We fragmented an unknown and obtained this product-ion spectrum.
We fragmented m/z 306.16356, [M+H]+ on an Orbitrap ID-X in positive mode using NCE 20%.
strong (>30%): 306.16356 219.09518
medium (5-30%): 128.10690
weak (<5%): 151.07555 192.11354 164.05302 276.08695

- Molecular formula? C16H23N3OS
- SMILES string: Cc1ccc2sc(NCCCN3CCOCC3)nc2c1C
